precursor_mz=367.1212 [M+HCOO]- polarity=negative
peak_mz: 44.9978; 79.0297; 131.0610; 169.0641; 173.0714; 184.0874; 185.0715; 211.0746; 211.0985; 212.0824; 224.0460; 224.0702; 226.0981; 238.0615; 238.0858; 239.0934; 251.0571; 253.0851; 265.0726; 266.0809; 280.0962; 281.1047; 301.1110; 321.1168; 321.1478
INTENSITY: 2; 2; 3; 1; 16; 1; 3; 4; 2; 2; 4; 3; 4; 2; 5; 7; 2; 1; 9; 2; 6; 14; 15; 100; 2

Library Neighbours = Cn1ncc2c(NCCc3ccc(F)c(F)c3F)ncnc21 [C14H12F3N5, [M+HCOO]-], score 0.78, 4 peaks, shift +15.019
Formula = C15H16F2N4O2
Fragments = 321.1168 C15H15F2N4O2-; 301.1110 C15H14FN4O2-; 281.1047 C15H13N4O2-; 265.0726 C14H9N4O2-; 239.0934 C13H11N4O-; 226.0981 C13H12N3O-; 211.0746 C12H9N3O-; 173.0714 C10H9N2O-
Groups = amide, benzene ring, pyrazole
Smiles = FC(F)c1c(NC(=O)c2ccc(C)c(NC(C)=O)c2)cnn1C
Name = N-[5-(difluoromethyl)-1-methyl-1H-pyrazol-4-yl]-3-acetamido-4-methylbenzamide
Instrument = Orbitrap ID-X
Collision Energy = merged NCE 15/20/60
